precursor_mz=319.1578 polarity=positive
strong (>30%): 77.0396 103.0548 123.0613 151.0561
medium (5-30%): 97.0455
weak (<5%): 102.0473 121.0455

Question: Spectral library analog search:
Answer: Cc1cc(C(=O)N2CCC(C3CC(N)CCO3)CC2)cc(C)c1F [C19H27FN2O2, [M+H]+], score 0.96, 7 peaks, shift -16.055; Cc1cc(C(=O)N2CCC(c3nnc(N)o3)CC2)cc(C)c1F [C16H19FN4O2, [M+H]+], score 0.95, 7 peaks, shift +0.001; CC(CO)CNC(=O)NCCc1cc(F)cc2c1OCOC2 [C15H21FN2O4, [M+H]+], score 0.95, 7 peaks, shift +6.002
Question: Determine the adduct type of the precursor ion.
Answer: [M+H]+
Question: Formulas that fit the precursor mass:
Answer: C14H24FN2O3P (-1.0 ppm), C11H22F4N4S (+1.2 ppm), C16H22N4OS (-2.9 ppm), C10H21F3N4O4 (-3.0 ppm), C16H19FN4O2 (+4.1 ppm); 36 CHNOPSFCl formulas within 10 ppm
Question: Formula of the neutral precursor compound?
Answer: C16H19FN4O2
Question: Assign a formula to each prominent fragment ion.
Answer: 151.0561 C9H8FO+, 123.0613 C8H8F+
Question: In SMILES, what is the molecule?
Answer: c1c(C(=O)N2CCCC(c3nnc(N)o3)C2)cc(C)c(F)c1C
Question: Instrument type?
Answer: Bruker timsTOF Pro 2
Question: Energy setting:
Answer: 60 eV
